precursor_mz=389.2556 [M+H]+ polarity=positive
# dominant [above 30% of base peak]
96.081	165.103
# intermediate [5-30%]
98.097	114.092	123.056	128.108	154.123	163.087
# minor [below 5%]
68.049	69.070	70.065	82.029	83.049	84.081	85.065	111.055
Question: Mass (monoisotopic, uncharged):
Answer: 388.2474
Question: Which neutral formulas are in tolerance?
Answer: C16H35F3N4OS (-0.1 ppm), C13H34ClFN8O2 (+1.5 ppm), C12H34FN8O3P (+2.0 ppm), C21H32N4O3 (+2.3 ppm), C18H36ClF3N2O (+3.9 ppm); 33 CHNOPSFCl formulas within 10 ppm
Question: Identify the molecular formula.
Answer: C21H32N4O3
Question: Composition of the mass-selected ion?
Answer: C21H33N4O3+
Question: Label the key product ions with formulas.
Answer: 165.103 C9H13N2O+; 123.056 C6H7N2O+; 96.081 C6H10N+
Question: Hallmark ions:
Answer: 70.065 = pyrrolinium (proline/pyrrolidine immonium)
Question: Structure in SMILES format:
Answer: CC(C(=O)NCC1CCCO1)N1CCC(Oc2cccnc2N2CCCC2)C1
Question: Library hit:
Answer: N-[(oxolan-2-yl)methyl]-2-(3-{[2-(pyrrolidin-1-yl)pyridin-3-yl]oxy}pyrrolidin-1-yl)propanamide
Question: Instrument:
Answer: Bruker timsTOF Pro 2
Question: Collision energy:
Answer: 60 eV
Question: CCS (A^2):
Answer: 192.1
